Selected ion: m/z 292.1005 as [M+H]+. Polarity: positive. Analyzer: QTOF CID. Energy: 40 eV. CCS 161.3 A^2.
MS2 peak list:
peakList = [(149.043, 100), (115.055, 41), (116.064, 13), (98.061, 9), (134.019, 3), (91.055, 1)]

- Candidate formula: C15H17NO3S
- Deduced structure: C1C(C(=O)O)CCN1C(=O)C1SCCc2ccccc21
- Name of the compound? 1-(3,4-dihydro-1H-2-benzothiopyran-1-carbonyl)pyrrolidine-3-carboxylic acid
